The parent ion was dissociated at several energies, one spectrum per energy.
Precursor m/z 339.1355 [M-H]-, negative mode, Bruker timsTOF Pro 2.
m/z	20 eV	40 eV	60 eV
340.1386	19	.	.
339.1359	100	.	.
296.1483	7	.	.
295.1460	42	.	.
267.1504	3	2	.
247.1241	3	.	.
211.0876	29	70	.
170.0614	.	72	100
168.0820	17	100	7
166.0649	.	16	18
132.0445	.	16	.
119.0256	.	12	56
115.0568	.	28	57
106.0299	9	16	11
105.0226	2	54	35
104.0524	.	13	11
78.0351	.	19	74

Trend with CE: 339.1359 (C19H19N2O4-) dominant early, 170.0614 (C11H8NO-) dominant late.
Formula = C19H20N2O4
Smiles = O=C(O)c1cccc(C(=O)N(Cc2ccccc2)CC2CCCO2)n1
Name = 6-{benzyl[(oxolan-2-yl)methyl]carbamoyl}pyridine-2-carboxylic acid
